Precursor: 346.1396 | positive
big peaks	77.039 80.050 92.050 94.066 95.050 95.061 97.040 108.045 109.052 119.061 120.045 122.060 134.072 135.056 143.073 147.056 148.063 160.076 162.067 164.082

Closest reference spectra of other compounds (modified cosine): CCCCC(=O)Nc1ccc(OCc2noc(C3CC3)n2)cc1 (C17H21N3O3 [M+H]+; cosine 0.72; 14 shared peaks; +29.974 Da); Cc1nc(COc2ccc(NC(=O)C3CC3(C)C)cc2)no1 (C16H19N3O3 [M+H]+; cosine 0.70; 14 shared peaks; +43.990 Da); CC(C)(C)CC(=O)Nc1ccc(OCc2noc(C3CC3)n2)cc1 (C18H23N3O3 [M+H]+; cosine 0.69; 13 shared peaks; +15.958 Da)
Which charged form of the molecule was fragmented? [M+H]+
Write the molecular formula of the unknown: C17H19N3O5
Candidate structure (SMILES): c1(C)nc(COc2ccc(NC(=O)C3(C(=O)O)CC3(C)C)cc2)no1
Instrument: Bruker timsTOF Pro 2
Collision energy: 60 eV
CCS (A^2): 189.9
